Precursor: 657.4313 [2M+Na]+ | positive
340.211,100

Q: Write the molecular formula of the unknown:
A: C17H27N5O
Q: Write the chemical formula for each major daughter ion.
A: 340.211 C17H27N5NaO+
Q: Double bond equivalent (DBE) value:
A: 7
Q: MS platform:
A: Bruker timsTOF Pro 2
Q: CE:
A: 20 eV
Q: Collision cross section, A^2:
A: 252.5
